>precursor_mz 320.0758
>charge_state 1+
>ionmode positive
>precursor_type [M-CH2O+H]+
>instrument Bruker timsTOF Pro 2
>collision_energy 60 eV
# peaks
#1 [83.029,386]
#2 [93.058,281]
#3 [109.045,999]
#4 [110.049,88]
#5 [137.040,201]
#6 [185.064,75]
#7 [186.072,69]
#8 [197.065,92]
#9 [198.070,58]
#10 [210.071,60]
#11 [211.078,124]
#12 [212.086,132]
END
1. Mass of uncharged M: 349.0784
2. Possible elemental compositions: C8H18F2N5O4PS (+1.6 ppm), C17H16FNO4S (+2.0 ppm), C14H20FNO4S2 (-7.7 ppm), C13H20Cl2F3NO2 (-9.3 ppm); 99 CHNOPSFCl formulas within 10 ppm
3. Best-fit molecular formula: C17H16FNO4S
4. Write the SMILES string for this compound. O=C(CS(=O)Cc1cc(F)cc2c1OCOC2)Nc1ccccc1
